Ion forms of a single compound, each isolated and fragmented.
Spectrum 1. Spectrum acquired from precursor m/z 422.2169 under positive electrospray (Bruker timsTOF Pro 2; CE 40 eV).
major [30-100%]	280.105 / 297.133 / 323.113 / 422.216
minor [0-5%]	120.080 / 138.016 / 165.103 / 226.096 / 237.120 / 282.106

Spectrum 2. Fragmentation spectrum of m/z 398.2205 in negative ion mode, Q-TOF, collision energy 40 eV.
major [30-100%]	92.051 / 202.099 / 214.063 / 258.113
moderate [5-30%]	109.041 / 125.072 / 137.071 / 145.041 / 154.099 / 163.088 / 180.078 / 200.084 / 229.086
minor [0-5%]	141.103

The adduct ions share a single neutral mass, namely 399.2277 from 422.2169 as [M+Na]+, 399.2278 from 398.2205 as [M-H]-.
{"formula": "C21H29N5O3", "fragments": "from the [M+Na]+ precursor, 323.113 C17H15N4O3+, 297.133 C14H18N4NaO2+, 280.105 C14H15N3NaO2+", "smiles": "Cc1c(NC(=O)CCNC(=O)NC2CCCCC2)c(=O)n(-c2ccccc2)n1C", "name": "3-[(cyclohexylcarbamoyl)amino]-N-(1,5-dimethyl-3-oxo-2-phenyl-2,3-dihydro-1H-pyrazol-4-yl)propanamide"}
